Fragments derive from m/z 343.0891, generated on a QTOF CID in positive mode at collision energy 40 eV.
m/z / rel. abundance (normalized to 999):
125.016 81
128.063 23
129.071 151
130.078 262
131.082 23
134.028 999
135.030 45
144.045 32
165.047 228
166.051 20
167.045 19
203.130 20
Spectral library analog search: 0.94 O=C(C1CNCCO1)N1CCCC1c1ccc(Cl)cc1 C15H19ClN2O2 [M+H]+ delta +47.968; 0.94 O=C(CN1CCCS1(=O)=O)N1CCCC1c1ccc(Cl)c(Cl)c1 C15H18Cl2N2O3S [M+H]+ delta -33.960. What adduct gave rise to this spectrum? [M+H]+. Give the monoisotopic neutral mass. 342.0805. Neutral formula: C15H19ClN2O3S. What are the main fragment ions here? 165.047 C10H10Cl+; 134.028 C4H8NO2S+; 130.078 C10H10+. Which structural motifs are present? amide, sulfonamide, benzene ring, pyrrolidine, aryl chloride. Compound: 2-{2-[2-(4-chlorophenyl)pyrrolidin-1-yl]-2-oxoethyl}-1lambda6,2-thiazolidine-1,1-dione. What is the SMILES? O=C(CN1CCCS1(=O)=O)N1CCCC1c1ccc(Cl)cc1.
